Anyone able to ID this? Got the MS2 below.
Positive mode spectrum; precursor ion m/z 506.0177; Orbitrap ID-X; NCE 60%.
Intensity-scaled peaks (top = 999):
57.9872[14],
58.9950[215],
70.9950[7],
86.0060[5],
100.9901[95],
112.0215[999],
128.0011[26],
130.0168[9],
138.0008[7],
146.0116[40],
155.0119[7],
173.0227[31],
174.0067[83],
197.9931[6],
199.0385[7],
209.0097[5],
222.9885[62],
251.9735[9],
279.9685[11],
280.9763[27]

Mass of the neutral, [M+H]+ basis: 506.0177 - 1.0073 = 505.0104 Da
Mass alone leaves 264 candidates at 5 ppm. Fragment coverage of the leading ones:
C20H7F4N5O5S 0.0 ppm, 100%
C17H12Cl2F3N7O2S +0.4 ppm, 100%
C16H12F5NO10S +0.4 ppm, 100%
Fragment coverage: C17H12Cl2F3N7O2S equals C20H7F4N5O5S. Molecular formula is C17H12Cl2F3N7O2S (+0.4 ppm, RDBE 13).
How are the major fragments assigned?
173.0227 C5H6ClN4O+, loss of C12H7ClF3N3OS
112.0215 C5H6NS+, loss of C12H7Cl2F3N6O2
Best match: CC(NC(=O)c1ncnc(N)c1Cl)c1ncc(C(=O)Nc2cc(C(F)(F)F)c(Cl)cn2)s1 [C17H12Cl2F3N7O2S]
Which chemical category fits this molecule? Diazines / Pyrimidines and pyrimidine derivatives
